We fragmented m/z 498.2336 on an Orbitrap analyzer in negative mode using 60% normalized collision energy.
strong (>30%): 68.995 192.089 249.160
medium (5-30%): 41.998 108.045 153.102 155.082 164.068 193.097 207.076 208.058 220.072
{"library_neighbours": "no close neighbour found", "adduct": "[M-H]-", "formula": "C23H32F3N5O4", "precursor_ion": "C23H31F3N5O4-", "fragments": "249.160 C14H21N2O2-; 220.072 C10H10N3O3-; 108.045 C6H6NO-; 68.995 CF3-; 41.998 CNO-", "diagnostic_ions": "41.998 = cyanate", "smiles": "CC(C)(C)C(NC(=O)C(F)(F)F)C(=O)N1CC2C(C1C(=O)NC(C#N)CC1CCNC1=O)C2(C)C", "name": "Nirmatrelvir"}
